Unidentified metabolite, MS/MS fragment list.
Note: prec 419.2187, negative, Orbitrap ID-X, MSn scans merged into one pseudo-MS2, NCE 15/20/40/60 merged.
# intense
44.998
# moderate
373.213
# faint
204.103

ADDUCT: [M+HCOO]-
FORMULA: C21H30N2O4
SMILES: COc1ccc(C(=O)N2CCCC2C(=O)NCC2CCOC2C(C)C)cc1
